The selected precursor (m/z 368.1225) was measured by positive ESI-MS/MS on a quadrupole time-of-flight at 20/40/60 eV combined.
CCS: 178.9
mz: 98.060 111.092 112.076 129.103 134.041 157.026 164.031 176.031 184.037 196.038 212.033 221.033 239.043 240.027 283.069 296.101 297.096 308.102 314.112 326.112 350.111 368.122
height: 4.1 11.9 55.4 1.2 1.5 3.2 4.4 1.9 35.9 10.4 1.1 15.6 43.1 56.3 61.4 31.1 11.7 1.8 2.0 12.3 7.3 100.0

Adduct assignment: [M+H]+. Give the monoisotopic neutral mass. 367.1144. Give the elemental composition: C17H16F3N3O3. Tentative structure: CN1CCN(C(=O)c2cc3ccc(C(F)(F)F)cc3[nH]c2=O)CCC1=O.
